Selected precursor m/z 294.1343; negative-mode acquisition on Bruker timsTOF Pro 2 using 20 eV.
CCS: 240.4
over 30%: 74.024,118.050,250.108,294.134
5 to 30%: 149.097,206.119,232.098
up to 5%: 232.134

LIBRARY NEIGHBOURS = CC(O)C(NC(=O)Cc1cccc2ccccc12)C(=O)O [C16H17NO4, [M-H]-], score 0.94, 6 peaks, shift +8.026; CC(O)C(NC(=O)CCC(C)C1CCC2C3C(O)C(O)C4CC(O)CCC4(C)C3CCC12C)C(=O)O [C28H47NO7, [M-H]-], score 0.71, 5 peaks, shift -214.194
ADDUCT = [M-H]-
CANDIDATE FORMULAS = C13H23F2NO2S (-0.6 ppm), C15H21NO5 (-1.3 ppm), C8H18FN7O4 (+3.9 ppm); 20 CHNOPSFCl formulas within 10 ppm
FORMULA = C15H21NO5
FRAGMENTS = 250.108 C13H16NO4-; 118.050 C4H8NO3-; 74.024 C2H4NO2-
DIAGNOSTIC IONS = 74.024 = glycinate
SMILES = CC(C)Oc1cccc(CC(=O)NC(C(=O)O)C(C)O)c1
